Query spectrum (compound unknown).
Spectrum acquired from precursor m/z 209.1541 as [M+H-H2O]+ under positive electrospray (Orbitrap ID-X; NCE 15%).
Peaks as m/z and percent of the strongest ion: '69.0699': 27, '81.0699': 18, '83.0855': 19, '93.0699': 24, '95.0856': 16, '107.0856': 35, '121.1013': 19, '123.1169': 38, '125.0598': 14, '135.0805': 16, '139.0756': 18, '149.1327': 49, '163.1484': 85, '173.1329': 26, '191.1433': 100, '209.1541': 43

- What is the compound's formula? C13H22O3
- Compound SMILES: C(CCCCC(C)C(C)O)C1C=CC(=O)O1
- Chemical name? (2S)-2-[(6S)-7-hydroxy-6-methyloctyl]-2H-furan-5-one
